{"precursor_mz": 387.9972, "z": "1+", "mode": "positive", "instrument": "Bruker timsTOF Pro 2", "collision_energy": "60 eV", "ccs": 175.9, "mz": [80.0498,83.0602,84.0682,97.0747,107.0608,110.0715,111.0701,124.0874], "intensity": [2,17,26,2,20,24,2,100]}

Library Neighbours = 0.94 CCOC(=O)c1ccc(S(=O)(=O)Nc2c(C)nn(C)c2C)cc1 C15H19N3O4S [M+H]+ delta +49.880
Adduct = [M+H]+
Neutral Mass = 386.9888
Formula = C13H14BrN3O4S
Fragments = 124.0874 C6H10N3+; 110.0715 C5H8N3+; 107.0608 C6H7N2+
Name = 4-bromo-3-[(1,3,5-trimethyl-1H-pyrazol-4-yl)sulfamoyl]benzoic acid
Smiles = Cc1nn(C)c(C)c1NS(=O)(=O)c1cc(C(=O)O)ccc1Br
